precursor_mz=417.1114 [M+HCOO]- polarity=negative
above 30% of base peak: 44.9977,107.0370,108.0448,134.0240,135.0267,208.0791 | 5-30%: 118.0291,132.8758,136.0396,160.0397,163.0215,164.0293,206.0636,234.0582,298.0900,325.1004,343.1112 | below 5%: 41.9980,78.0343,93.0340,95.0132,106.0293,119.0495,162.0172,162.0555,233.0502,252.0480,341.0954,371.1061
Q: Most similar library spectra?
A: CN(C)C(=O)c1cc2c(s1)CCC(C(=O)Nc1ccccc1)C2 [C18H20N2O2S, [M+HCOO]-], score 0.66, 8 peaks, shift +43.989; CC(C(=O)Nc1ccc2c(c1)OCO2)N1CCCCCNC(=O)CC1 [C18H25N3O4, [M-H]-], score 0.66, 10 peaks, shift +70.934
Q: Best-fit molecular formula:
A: C19H20N2O4S
Q: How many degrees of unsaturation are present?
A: 11
Q: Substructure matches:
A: amide; benzene ring; thiophene
Q: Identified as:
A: N5-(2H-1,3-BENZODIOXOL-5-YL)-N2,N2-DIMETHYL-4,5,6,7-TETRAHYDRO-1-BENZOTHIOPHENE-2,5-DICARBOXAMIDE
Q: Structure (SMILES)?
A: c1c(C(=O)N(C)C)sc2c1CC(C(=O)Nc1ccc3c(c1)OCO3)CC2
Q: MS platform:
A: Orbitrap ID-X
Q: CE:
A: 60% (normalized)
